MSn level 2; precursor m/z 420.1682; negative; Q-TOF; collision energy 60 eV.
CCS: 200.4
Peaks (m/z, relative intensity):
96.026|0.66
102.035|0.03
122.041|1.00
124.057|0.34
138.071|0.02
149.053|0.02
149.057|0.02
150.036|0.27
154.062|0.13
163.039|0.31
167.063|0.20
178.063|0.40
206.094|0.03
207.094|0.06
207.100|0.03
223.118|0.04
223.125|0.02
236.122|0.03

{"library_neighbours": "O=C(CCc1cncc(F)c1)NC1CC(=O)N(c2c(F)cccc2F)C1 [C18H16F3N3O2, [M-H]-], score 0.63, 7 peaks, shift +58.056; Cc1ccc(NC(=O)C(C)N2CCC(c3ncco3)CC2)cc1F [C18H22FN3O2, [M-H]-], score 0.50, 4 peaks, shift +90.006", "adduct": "[M+HCOO]-", "candidate_formulas": "C13H22F5N5O2 (+1.7 ppm), C18H22FN5O3 (-1.8 ppm), C12H28F2N5O2PS (+8.2 ppm), C19H31Cl2NO2 (-8.5 ppm), C13H22FN7O5 (+8.9 ppm); 70 CHNOPSFCl formulas within 10 ppm", "formula": "C18H22FN5O3", "smiles": "Cn1c(N2CCC(NC(=O)CCc3cncc(F)c3)C2)cc(=O)n(C)c1=O"}
